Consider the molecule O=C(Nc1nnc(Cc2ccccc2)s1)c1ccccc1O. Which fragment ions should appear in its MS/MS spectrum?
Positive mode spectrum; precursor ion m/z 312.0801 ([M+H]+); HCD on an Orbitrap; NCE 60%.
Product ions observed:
43.029 3
47.990 3
58.995 18
59.990 3
63.997 2
65.038 3 C5H5+
75.001 36
79.021 7
91.054 29 C7H7+
114.012 95 C3H4N3S+
121.028 45 C7H5O2+
150.037 5
175.032 4 C9H7N2S+
192.059 100 C9H10N3S+
